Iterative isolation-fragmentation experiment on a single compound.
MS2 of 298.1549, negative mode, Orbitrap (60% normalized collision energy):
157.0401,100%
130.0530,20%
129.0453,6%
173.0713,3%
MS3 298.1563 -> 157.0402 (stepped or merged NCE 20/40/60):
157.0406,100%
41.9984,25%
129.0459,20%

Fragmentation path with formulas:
C17H20N3O2- -(C8H15NO)-> C9H5N2O-
Adduct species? [M-H]-. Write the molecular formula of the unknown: C17H21N3O2. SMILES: Cc1ncc(-c2ccc(NC(=O)CCC3CCNC3)cc2)o1.
